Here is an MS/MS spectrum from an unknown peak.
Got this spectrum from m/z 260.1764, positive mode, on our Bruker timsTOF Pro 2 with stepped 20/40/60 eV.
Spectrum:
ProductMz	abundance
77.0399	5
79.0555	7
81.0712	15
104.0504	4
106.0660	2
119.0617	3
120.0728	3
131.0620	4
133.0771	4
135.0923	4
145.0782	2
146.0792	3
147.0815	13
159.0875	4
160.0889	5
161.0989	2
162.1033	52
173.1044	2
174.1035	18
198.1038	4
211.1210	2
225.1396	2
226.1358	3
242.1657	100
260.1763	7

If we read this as [M+H]+, the neutral should be 260.1764 - 1.0073 = 259.1691 Da.
A 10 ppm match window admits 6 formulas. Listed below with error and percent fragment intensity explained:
C12H22FN3O2 -1.9 ppm, 54%
C15H21N3O +2.6 ppm, 92%
C13H26NO2P -3.8 ppm, 17%
C8H18FN9 +8.5 ppm, 49%
Most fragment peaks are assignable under C15H21N3O, so it is kept (+2.6 ppm, RDBE 7).
With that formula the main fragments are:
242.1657 C15H20N3+, loss of water (H2O)
174.1035 C10H12N3+, loss of C5H10O
162.1033 C9H12N3+, loss of C6H10O
160.0889 C9H10N3+, loss of C6H12O
135.0923 C8H11N2+, loss of C7H11NO
133.0771 C8H9N2+, loss of C7H13NO
131.0620 C8H7N2+, loss of C7H15NO
81.0712 C6H9+, loss of C9H13N3O
79.0555 C6H7+, loss of C9H15N3O
Annotated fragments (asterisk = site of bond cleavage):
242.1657 *C1(CN(C)c2nc(C)cc(C)c2C#N)CCCC1
174.1035 *CN(C)c1nc(C)cc(C)c1C#N
162.1033 *N(C)c1nc(C)cc(C)c1C#N
160.0889 *N(C)c1nc(C)cc(C)c1C#N
Structure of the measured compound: 2-{[(1-hydroxycyclopentyl)methyl](methyl)amino}-4,6-dimethylpyridine-3-carbonitrile, C15H21N3O, Cc1cc(C)c(C#N)c(N(C)CC2(O)CCCC2)n1.
